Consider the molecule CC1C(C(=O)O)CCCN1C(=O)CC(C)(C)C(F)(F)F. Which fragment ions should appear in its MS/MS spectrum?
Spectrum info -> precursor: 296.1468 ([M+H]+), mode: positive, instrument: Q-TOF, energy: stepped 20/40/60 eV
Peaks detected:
strong (>30%): 144.103 [C7H14NO2+] 296.147 [C13H21F3NO3+] 126.092 [C7H12NO+] 98.097 [C6H12N+]
medium (5-30%): 85.045 [C5H6F+] 105.051 [C5H7F2+] 153.052 [C6H8F3O+] 77.020 [C3H3F2+] 278.136 [C13H19F3NO2+]
weak (<5%): 82.065 [C5H8N+] 101.060 [C5H9O2+] 70.065 [C4H8N+]
